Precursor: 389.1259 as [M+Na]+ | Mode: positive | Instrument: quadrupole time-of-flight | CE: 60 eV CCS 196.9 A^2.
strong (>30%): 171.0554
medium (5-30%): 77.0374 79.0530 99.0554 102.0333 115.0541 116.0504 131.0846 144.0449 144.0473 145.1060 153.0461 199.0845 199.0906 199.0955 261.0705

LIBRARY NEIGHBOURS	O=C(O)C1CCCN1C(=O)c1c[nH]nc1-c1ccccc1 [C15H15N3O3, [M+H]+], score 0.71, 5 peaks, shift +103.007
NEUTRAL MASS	366.1380
CANDIDATE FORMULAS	C10H21F3N4O7 (+1.2 ppm), C8H22Cl2F2N10 (-2.0 ppm), C21H19FN2O3 (-3.5 ppm), C10H24F2N4O6S (-4.9 ppm), C12H22N4O9 (-5.5 ppm); 94 CHNOPSFCl formulas within 10 ppm
FORMULA	C21H19FN2O3
SMILES	C=CCN(Cc1ccccc1F)C(=O)c1ccc(N2C(=O)CCC2=O)cc1
